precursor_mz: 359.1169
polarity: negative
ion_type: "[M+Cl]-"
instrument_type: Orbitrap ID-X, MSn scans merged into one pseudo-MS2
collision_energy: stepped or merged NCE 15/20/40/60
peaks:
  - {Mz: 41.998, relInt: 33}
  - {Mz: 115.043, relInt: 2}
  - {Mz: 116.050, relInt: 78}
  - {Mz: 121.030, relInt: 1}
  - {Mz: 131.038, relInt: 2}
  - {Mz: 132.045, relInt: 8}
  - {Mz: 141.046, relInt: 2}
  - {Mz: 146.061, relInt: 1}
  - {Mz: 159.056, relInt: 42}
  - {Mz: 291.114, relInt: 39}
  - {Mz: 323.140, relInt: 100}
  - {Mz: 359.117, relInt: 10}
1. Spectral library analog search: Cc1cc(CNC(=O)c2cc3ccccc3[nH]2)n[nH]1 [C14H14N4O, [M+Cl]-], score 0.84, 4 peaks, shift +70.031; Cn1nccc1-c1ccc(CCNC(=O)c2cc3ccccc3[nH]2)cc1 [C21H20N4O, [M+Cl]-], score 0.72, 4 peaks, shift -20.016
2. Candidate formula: C19H20N2O3
3. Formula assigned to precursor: C19H20ClN2O3-
4. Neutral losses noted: ClH (hydrogen chloride) to 323.140
5. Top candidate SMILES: COc1cccc(C(CNC(=O)c2cc3ccccc3[nH]2)OC)c1
